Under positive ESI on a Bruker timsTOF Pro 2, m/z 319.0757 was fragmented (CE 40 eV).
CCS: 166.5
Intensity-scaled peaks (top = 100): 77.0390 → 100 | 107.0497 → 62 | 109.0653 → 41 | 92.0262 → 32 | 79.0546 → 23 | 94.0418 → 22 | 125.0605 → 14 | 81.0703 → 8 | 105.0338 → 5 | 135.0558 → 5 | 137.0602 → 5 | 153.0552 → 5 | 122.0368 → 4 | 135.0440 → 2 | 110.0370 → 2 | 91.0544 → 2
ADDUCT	[M+H]+
FORMULA	C15H14N2O4S
NAME	1-(2,5-dimethoxybenzenesulfonyl)-1H-1,3-benzodiazole
SMILES	COc1ccc(OC)c(S(=O)(=O)n2cnc3ccccc32)c1
